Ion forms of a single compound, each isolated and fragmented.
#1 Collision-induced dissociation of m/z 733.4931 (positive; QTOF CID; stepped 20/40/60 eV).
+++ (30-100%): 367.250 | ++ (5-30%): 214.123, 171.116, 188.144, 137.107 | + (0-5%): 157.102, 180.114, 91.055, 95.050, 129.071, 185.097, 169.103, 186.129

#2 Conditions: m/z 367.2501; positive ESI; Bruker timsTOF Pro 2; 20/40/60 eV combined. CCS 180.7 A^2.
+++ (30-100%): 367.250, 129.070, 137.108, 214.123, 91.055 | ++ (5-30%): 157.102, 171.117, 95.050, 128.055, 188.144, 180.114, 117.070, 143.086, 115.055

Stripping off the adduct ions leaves 366.2429 from 733.4931 as [2M+H]+, 366.2428 from 367.2501 as [M+H]+.
Formula: C22H30N4O
Fragments: from the [M+H]+ precursor, 214.123 C14H16NO+, 157.102 C12H13+, 137.108 C8H13N2+, 129.070 C10H9+, 91.055 C7H7+
Smiles: Cc1nn(C)c(C)c1CCNC(=O)N1CC(c2ccccc2)C2CCCC21
